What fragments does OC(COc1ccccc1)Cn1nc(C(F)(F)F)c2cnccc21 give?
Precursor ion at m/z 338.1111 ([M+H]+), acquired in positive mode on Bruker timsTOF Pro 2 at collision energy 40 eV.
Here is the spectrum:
Mass,Int.,ion
105.071,42,
132.056,49,
140.032,33,
160.038,42,
168.038,73,
176.082,28,
181.045,122,
188.043,999,C7H5F3N3+
200.044,592,C8H5F3N3+
201.051,373,
228.075,188,C10H9F3N3+
338.112,112,C16H15F3N3O2+
